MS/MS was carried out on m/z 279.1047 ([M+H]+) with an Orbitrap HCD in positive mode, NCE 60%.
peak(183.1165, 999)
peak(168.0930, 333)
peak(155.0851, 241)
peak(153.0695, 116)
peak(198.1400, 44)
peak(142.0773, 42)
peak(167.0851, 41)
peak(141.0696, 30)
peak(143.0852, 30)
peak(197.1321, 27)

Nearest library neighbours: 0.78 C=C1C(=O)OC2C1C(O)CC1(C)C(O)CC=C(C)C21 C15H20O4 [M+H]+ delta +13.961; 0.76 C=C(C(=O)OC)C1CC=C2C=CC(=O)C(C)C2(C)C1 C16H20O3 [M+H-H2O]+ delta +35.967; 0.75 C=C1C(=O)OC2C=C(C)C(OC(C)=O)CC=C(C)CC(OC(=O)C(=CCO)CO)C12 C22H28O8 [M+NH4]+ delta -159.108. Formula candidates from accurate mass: C15H18O3S (-0.9 ppm), C13H12F2N4O (-1.8 ppm), C10H18F4O2S (+3.8 ppm); 14 CHNOPSFCl formulas within 5 ppm. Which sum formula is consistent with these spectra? C15H18O3S. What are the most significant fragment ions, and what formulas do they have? 198.1400 C15H18+, 183.1165 C14H15+, 155.0851 C12H11+, 153.0695 C12H9+. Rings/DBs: 7. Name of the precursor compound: Gualenic acid. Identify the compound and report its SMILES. Cc1cc(S(=O)(=O)O)c2c(C)ccc(C(C)C)cc1-2.
